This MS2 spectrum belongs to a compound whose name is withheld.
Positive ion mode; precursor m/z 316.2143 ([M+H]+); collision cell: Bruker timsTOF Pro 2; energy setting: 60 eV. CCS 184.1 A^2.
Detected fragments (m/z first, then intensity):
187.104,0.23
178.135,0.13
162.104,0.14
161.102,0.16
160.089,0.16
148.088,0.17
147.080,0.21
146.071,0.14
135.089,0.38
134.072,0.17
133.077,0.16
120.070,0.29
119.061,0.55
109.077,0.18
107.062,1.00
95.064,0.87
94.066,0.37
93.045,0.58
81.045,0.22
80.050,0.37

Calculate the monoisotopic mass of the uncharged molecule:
315.2059
Write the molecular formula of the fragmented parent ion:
C17H26N5O+
Which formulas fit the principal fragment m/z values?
119.061 C7H7N2+; 107.062 C6H7N2+; 94.066 C6H8N+; 93.045 C5H5N2+; 80.050 C5H6N+
Deduce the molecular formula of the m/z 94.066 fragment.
C6H8N+
Precursor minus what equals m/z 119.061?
C10H19N3O
From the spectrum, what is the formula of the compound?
C17H25N5O
IHD?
8
What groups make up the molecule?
methoxy; aniline nitrogen; pyrrolidine; pyrazole; pyrimidine
Compound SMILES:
COCc1nc(C)cc(N2CC(c3cnn(C)c3)C(C)(C)C2)n1
